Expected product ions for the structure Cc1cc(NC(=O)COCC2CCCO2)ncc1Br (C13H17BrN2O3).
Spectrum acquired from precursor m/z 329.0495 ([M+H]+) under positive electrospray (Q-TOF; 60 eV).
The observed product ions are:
67.054 -- 13 C5H7+; 85.065 -- 8 C5H9O+; 90.034 -- 41 C6H4N+; 91.042 -- 46 C6H5N+; 93.058 -- 28 C6H7N+; 119.061 -- 19 C7H7N2+; 120.069 -- 20 C7H8N2+; 142.950 -- 27; 169.961 -- 100 C6H5BrN+; 198.988 -- 94 C7H8BrN2+; 226.982 -- 12 C8H8BrN2O+
CCS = 163.0
